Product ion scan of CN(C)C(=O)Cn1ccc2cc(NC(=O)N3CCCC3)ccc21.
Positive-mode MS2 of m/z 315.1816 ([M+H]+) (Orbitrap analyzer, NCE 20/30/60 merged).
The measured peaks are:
- Big peaks (>30%): 72.081 [C4H10N+]
- Mid-size peaks (5-30%): 315.182 [C17H23N4O2+] 215.051 171.055 [C10H7N2O+] 55.054 [C4H7+]
- Small peaks (<5%): 244.109 [C13H14N3O2+] 242.129 [C14H16N3O+] 98.060 [C5H8NO+] 93.044 [C5H5N2+]
